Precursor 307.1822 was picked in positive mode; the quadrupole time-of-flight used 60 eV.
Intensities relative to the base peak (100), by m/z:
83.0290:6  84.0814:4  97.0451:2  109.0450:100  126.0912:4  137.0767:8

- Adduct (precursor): [M+H]+
- what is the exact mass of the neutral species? 306.1744
- Formula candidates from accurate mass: C17H23FN2O2 (+1.9 ppm), C16H28ClFO2 (-4.1 ppm), C20H22N2O (+5.6 ppm), C12H23F5N2O (+6.1 ppm), C15H22F4N2 (+9.8 ppm); 18 CHNOPSFCl formulas within 10 ppm
- What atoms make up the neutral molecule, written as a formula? C17H23FN2O2
- Can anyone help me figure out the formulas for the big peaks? 137.0767 C9H10F+; 126.0912 C7H12NO+; 109.0450 C7H6F+; 84.0814 C5H10N+
- Fingerprint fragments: 109.0450 = fluorobenzyl, 84.0814 = tetrahydropyridinium (piperidine type)
- Elucidated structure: CC(C)(C(=O)NC1CCC(=O)NC1(C)C)c1cccc(F)c1
